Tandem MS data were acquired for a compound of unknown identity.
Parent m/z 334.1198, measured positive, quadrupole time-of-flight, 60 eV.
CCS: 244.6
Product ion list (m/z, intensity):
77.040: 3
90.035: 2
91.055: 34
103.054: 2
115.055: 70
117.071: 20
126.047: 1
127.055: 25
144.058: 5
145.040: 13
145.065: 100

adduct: [M+H]+
formula: C19H15N3O3
smiles: Cc1c(CNC(=O)c2nc3ccccc3c(=O)[nH]2)oc2ccccc12
